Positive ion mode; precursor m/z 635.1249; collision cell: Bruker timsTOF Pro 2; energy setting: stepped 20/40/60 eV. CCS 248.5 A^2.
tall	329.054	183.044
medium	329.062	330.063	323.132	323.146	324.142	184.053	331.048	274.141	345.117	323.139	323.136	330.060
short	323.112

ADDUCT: [2M+Na]+
FORMULA: C14H14N2O4S
SMILES: c1(C)cc(C(=O)OC)ccc1S(=O)(=O)Nc1ccncc1
